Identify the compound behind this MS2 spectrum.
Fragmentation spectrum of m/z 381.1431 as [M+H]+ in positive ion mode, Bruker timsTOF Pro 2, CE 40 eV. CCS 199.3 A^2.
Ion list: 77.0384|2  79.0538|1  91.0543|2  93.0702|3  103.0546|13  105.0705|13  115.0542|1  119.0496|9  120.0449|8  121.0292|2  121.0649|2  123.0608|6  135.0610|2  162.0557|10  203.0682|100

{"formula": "C19H19F3N2O3", "smiles": "CC(=O)Nc1ccc(C(=O)NCc2ccc(COCC(F)(F)F)cc2)cc1", "name": "4-acetamido-N-({4-[(2,2,2-trifluoroethoxy)methyl]phenyl}methyl)benzamide"}
